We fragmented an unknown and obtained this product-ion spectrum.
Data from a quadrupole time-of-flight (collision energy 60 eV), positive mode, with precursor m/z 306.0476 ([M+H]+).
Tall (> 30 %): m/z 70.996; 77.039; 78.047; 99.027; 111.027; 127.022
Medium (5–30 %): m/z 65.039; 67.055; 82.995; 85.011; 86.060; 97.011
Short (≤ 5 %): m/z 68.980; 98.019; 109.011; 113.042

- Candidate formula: C11H15NO5S2
- Give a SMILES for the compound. Cc1cc(C)c(S(=O)(=O)N2CCOC(C(=O)O)C2)s1
